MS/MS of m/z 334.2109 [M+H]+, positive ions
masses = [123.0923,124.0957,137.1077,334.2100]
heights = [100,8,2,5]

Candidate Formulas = C16H26F3N3O (+2.5 ppm), C13H27N5O5 (+7.2 ppm), C16H32ClN3S (+9.2 ppm); 17 CHNOPSFCl formulas within 10 ppm
Formula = C16H26F3N3O
Smiles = n1(C)nc(C)c(CCC(=O)N(CC(C)(C)C)CC(F)(F)F)c1C
Name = N-(2,2-dimethylpropyl)-N-(2,2,2-trifluoroethyl)-3-(1,3,5-trimethyl-1H-pyrazol-4-yl)propanamide
Instrument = Bruker timsTOF Pro 2
Collision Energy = 40 eV
Ccs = 176.1
